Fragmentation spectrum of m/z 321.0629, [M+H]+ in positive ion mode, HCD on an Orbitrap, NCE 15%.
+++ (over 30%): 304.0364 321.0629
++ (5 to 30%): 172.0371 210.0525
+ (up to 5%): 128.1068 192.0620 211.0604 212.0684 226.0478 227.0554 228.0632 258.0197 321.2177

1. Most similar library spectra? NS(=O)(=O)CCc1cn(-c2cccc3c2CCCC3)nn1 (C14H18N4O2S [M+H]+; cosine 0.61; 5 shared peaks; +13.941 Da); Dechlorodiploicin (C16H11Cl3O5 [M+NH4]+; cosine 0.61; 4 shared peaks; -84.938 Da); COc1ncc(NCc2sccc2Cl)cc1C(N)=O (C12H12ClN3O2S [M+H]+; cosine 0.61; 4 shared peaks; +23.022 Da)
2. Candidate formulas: C11H11F3N4O2S (+0.4 ppm), C14H13N2O5P (-1.8 ppm), C10H18F2O5S2 (-2.3 ppm), C15H19Cl2FS (-3.8 ppm); 43 CHNOPSFCl formulas within 5 ppm
3. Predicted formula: C11H11F3N4O2S
4. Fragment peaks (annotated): 304.0364 C11H9F3N3O2S+
5. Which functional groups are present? sulfonamide; benzene ring; trifluoromethyl
6. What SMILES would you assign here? FC(F)(F)c1ccccc1-n1cc(CCS(N)(=O)=O)nn1
